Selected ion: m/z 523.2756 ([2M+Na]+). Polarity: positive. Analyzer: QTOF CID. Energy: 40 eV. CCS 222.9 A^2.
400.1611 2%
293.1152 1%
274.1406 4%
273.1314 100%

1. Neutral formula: C12H18N4O2
2. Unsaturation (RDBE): 6
